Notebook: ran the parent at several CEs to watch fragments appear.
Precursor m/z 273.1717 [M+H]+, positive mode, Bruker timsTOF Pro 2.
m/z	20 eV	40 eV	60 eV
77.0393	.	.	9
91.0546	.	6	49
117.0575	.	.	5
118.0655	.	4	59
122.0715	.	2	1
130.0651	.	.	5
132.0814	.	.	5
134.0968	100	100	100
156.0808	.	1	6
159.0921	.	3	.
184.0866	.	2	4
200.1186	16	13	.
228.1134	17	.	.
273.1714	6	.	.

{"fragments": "228.1134 C13H14N3O+; 200.1186 C12H14N3+; 134.0968 C9H12N+; 118.0655 C8H8N+; 91.0546 C7H7+", "formula": "C15H20N4O", "name": "N-(1,3-dimethyl-1H-pyrazol-5-yl)-2-(dimethylamino)-2-phenylacetamide", "smiles": "Cc1cc(NC(=O)C(c2ccccc2)N(C)C)n(C)n1"}
